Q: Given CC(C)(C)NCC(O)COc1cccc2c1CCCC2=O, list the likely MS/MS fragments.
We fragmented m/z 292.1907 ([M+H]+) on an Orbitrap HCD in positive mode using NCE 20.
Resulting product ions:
292.192 : 24 [C17H26NO3+]
236.129 : 100 [C13H18NO3+]
201.092 : 10 [C13H13O2+]
189.091 : 4 [C12H13O2+]
74.060 : 6 [C3H8NO+]
57.070 : 4 [C4H9+]
56.049 : 2 [C3H6N+]
